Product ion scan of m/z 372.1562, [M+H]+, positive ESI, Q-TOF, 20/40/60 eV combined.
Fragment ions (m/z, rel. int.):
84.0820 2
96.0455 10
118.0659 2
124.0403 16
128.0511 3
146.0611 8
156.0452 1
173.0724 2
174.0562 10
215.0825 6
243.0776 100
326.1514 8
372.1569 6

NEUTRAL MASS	371.1481
FRAGMENTS	243.0776 C13H11N2O3+; 124.0403 C6H6NO2+; 96.0455 C5H6NO+
FORMULA	C19H21N3O5
GROUPS	carboxylic acid; amide; benzene ring; piperidine
SMILES	Cc1nc(C)c(C(=O)Nc2cccc(C(=O)N3CCCCC3C(=O)O)c2)o1
